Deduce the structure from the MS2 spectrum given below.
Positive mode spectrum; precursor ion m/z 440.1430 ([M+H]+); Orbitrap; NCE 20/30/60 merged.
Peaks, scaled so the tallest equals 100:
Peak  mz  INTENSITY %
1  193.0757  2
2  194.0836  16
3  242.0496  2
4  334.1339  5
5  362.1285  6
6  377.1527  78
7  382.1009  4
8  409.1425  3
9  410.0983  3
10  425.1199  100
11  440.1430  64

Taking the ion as [M+H]+, the neutral mass is 440.1430 - 1.0073 = 439.1357 Da.
Mass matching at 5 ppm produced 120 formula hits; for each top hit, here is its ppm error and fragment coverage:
C11H31ClN7O3PS2 +0.3 ppm, 96%
C17H23FN7O2PS +0.4 ppm, 97%
C26H21N3O2S +0.6 ppm, 96%
C16H19F2N9O2S +1.5 ppm, 97%
Tied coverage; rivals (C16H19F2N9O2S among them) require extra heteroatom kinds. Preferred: C26H21N3O2S, +0.6 ppm, RDBE 18.
With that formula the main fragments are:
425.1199 C25H19N3O2S+, loss of a methyl radical (CH3)
382.1009 C23H16N3OS+, loss of C3H6O
377.1527 C25H19N3O+, loss of CH3OS
362.1285 C24H16N3O+, loss of C2H6OS
334.1339 C23H16N3+, loss of C3H6O2S
194.0836 C13H10N2+, loss of C13H12NO2S
Structural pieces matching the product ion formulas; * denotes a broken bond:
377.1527 *c1ccc(-c2nc(-c3ccc4cc(OC)ccc4c3)c(-c3ccncc3)[nH]2)cc1
362.1285 *Oc1ccc2cc(-c3nc(-c4ccc(*)cc4)[nH]c3-c3ccncc3)ccc2c1
Molecule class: Organoheterocyclic compounds > Azoles > Imidazoles
In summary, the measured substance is COc1ccc2cc(-c3nc(-c4ccc([S+](C)[O-])cc4)[nH]c3-c3ccncc3)ccc2c1, of composition C26H21N3O2S.
